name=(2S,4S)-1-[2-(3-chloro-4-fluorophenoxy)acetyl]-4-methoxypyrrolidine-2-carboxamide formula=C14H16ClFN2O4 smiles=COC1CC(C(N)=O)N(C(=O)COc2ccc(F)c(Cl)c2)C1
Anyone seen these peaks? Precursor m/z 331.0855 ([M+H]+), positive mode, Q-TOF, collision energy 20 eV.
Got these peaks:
100.076 7 C5H10NO+
159.001 3 C7H5ClFO+
226.043 5 C11H10ClFNO+
258.070 26 C12H14ClFNO2+
286.065 100 C13H14ClFNO3+
Ion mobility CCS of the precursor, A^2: 237.5
